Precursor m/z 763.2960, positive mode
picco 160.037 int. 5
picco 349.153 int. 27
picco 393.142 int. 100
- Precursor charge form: [2M+Na]+
- Write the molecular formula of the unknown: C20H22N2O5
- SMILES: COc1cc2c(cc1OC)C(CC(=O)O)N(C(=O)c1cccc(C)n1)CC2
- Instrument: Bruker timsTOF Pro 2
- Energy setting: 40 eV
- Collision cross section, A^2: 284.5
